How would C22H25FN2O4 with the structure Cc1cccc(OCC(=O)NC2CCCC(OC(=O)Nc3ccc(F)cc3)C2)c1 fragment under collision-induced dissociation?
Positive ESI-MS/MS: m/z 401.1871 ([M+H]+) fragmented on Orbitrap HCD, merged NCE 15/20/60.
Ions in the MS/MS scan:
LARGE [above 30% of base peak]	81.0695 [C6H9+] 121.0644 [C8H9O+] 166.0862 [C9H12NO2+] 246.1488 [C15H20NO2+]
MEDIUM [5-30%]	93.0695 [C7H9+] 109.0644 [C7H9O+]
SMALL [below 5%]	79.0538 [C6H7+] 81.0333 [C5H5O+] 91.0538 [C7H7+] 110.0961 [C7H12N+] 119.0600 [C7H7N2+] 264.1593 [C15H22NO3+]
